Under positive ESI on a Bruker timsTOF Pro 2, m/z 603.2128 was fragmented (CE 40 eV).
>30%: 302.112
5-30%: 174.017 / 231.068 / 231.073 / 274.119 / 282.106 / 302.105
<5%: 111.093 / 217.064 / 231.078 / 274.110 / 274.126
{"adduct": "[2M+H]+", "neutral_mass": "301.1038", "formula": "C13H14F3N3O2", "fragments": "111.093 C6H11N2+", "groups": "amide; lactam; pyridine; piperazine; trifluoromethyl", "smiles": "C(F)(F)(F)c1ncccc1C(=O)N1CCN(C)C(=O)C1C"}
